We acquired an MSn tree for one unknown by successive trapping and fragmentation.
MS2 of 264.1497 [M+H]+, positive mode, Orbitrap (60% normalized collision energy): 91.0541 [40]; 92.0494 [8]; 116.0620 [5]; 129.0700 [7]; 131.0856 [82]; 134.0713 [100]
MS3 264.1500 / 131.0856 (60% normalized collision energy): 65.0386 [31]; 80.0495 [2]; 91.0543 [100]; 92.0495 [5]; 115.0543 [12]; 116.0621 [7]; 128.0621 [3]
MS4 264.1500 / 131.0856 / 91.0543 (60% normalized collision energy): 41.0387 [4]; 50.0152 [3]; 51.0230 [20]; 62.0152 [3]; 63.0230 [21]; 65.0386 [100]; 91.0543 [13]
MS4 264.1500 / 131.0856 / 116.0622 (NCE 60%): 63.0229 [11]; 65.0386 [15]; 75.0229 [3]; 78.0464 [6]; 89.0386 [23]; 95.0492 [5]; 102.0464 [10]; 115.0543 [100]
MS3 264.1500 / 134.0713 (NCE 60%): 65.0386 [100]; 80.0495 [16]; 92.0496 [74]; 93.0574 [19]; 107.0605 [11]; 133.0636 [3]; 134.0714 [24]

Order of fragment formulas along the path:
C17H18N3+, minus C7H7N3 gives C10H11+, minus C3H4 gives C7H7+
C17H18N3+, minus C7H7N3 gives C10H11+, minus CH3 gives C9H8+
C17H18N3+, minus C10H10 gives C7H8N3+
1. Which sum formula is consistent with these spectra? C17H17N3
2. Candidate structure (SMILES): c1ccc2c(c1)CCCC2Nc1nc2ccccc2[nH]1
